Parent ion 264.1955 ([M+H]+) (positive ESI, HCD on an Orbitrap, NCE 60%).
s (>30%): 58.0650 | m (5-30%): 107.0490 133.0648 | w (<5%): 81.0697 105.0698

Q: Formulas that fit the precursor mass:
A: C16H25NO2 (-1.2 ppm), C11H26ClN5 (+2.1 ppm), C9H25N7S (-3.8 ppm), C9H22FN7O (+4.7 ppm)
Q: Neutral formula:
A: C16H25NO2
Q: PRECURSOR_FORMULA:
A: C16H26NO2+
Q: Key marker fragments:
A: 58.0650 = dimethyliminium
Q: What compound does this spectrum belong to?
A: Desvenlafaxine
Q: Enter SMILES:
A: CN(C)CC(c1ccc(O)cc1)C1(O)CCCCC1
